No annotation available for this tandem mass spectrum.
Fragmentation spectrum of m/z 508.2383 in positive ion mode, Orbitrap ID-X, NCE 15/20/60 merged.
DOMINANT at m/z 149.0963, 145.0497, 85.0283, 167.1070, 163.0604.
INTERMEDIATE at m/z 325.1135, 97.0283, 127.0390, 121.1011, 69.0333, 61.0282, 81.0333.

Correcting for [M+NH4]+, the parent compound comes out at 508.2383 - 18.0338 = 490.2045 Da.
There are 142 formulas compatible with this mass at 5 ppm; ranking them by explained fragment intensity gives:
C16H27FN10O7 -0.7 ppm, 100%
C22H34O12 -1.1 ppm, 100%
C21H29F3N4O6 +1.1 ppm, 100%
C22H33F2N2O6P +0.1 ppm, 94%
C14H29F3N10O4S -0.3 ppm, 94%
Result: C22H34O12 (-1.1 ppm, RDBE 6). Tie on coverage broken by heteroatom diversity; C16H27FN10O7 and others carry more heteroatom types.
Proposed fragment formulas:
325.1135 C12H21O10+, loss of C10H17NO2
167.1070 C10H15O2+, loss of C12H23NO10
163.0604 C6H11O5+, loss of C16H27NO7
149.0963 C10H13O+, loss of C12H25NO11
145.0497 C6H9O4+, loss of C16H29NO8
127.0390 C6H7O3+, loss of C16H31NO9
121.1011 C9H13+, loss of C13H25NO12
97.0283 C5H5O2+, loss of C17H33NO10
85.0283 C4H5O2+, loss of C18H33NO10
For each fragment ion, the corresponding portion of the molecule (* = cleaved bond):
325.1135 *C1OC(COC2OC(CO)C(O)C(O)C2O)C(O)C(O)C1O
167.1070 *OC(=O)C1=C(C)C=CCC1(C)C
163.0604 *C1OC(CO)C(O)C(O)C1O
149.0963 *C(=O)C1=C(C)C=CCC1(C)C
Predicted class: Organic oxygen compounds > Organooxygen compounds > Carbohydrates and carbohydrate conjugates
Top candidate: jasminoside R, C22H34O12, SMILES CC1=C(C(=O)OC2OC(COC3OC(CO)C(O)C(O)C3O)C(O)C(O)C2O)C(C)(C)CC=C1
